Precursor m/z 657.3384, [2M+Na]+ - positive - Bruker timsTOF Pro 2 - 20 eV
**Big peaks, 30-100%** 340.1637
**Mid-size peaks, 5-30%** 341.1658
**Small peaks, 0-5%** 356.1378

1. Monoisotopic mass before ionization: 317.1739
2. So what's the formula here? C17H23N3O3
3. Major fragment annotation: 340.1637 C17H23N3NaO3+
